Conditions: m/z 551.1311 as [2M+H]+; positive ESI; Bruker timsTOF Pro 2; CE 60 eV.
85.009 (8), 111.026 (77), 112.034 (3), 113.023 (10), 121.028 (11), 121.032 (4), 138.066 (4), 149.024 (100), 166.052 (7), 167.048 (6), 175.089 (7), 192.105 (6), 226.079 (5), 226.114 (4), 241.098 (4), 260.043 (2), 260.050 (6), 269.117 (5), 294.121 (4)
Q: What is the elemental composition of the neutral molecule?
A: C14H13NO3S
Q: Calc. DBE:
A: 9
Q: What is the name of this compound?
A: 3-{[2-(thiophen-3-yl)ethyl]carbamoyl}benzoic acid
Q: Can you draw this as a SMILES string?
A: O=C(O)c1cccc(C(=O)NCCc2ccsc2)c1
